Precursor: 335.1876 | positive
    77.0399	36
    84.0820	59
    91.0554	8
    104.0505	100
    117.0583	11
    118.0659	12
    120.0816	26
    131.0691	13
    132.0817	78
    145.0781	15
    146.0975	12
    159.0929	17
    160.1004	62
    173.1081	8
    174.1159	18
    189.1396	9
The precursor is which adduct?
[M+H]+
Neutral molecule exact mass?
334.1794
What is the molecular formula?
C20H22N4O
Name:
1-phenyl-4-[1-(3-phenyl-1,2,4-oxadiazol-5-yl)ethyl]piperazine
2D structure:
N1(C(C)c2nc(-c3ccccc3)no2)CCN(c2ccccc2)CC1
Instrument:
Bruker timsTOF Pro 2
CE:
60 eV
CCS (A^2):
179.4
